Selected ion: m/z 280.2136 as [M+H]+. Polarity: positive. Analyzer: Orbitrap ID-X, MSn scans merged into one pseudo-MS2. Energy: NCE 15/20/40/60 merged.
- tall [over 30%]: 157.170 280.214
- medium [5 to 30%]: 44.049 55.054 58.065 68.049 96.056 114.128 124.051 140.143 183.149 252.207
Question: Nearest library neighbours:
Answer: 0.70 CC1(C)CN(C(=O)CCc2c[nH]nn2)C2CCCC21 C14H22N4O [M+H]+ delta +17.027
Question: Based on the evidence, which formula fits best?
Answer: C14H25N5O
Question: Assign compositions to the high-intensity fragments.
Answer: 157.170 C9H21N2+, 124.051 C5H6N3O+, 114.128 C7H16N+, 96.056 C4H6N3+, 68.049 C4H6N+, 58.065 C3H8N+, 55.054 C4H7+, 44.049 C2H6N+
